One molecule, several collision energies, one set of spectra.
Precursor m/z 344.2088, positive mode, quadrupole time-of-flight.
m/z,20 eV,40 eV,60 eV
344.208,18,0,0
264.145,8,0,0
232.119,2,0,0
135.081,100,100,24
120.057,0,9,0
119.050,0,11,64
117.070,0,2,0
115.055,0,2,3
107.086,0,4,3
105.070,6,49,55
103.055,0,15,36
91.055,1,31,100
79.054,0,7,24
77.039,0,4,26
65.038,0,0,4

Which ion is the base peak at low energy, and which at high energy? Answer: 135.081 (C9H11O+) and 91.055 (C7H7+), respectively.
{"adduct": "[M+H]+", "fragments": "135.081 C9H11O+, 119.050 C8H7O+, 105.070 C8H9+, 103.055 C8H7+, 91.055 C7H7+, 79.054 C6H7+, 77.039 C6H5+", "formula": "C18H25N5O2", "smiles": "c1cc(COC)ccc1Cn1nnnc1N1CCOCC2(CCC2)C1"}
